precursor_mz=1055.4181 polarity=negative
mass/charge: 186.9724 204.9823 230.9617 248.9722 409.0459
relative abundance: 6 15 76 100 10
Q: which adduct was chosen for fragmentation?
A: [M-H]-
Q: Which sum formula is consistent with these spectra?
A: C52H74Cl2O18
Q: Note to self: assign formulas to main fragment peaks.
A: 409.0459 C16H19Cl2O8-; 248.9722 C9H7Cl2O4-; 230.9617 C9H5Cl2O3-; 204.9823 C8H7Cl2O2-; 186.9724 C8H5Cl2O-
Q: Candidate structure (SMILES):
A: c1(O)c(Cl)c(O)c(C(=O)OC2C(C)OC(OCC3=CC=CCC(O)C(C)=CC(CC)C(OC4OC(C)(C)C(OC(=O)C(C)C)C(O)C4O)C(C)=CC(C)=CCC(C(C)O)OC3=O)C(OC)C2O)c(CC)c1Cl
Q: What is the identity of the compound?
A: Fidaxomicin
Q: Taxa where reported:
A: Dactylosporangium aurantiacum, Actinoplanes deccanensis
Q: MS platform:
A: Orbitrap ID-X
Q: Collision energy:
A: NCE 30%
